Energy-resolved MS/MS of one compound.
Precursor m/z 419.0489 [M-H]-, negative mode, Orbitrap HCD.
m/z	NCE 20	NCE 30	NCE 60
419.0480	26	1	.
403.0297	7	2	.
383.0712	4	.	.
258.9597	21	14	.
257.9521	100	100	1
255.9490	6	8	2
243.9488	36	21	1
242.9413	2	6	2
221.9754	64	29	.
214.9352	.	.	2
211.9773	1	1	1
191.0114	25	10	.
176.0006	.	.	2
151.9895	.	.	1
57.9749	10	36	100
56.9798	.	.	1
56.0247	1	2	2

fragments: 191.0114 C8H4ClN4-
formula: C19H18Cl2N4OS
smiles: Cc1cc(C)c(C(=O)CSc2nnc(-c3ccc(Cl)cc3Cl)n2N)c(C)c1
